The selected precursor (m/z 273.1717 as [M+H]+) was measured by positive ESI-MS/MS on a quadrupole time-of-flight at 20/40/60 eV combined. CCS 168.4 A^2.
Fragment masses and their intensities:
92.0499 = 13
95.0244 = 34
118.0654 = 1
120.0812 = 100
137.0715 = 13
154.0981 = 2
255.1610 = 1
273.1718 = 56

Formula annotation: C15H20N4O. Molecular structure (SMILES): Cc1cccnc1CCNC(=O)c1ccn(C(C)C)n1.
